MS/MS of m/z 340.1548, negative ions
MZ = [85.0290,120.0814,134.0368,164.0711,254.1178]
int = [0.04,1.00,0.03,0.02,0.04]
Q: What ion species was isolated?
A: [M-H]-
Q: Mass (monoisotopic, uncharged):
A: 341.1627
Q: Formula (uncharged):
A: C20H23NO4
Q: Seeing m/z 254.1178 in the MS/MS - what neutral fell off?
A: C4H6O2
Q: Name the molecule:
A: Efaproxiral
Q: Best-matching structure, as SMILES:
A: Cc1cc(C)cc(NC(=O)Cc2ccc(OC(C)(C)C(=O)O)cc2)c1
Q: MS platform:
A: Orbitrap ID-X
Q: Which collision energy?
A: NCE 60%
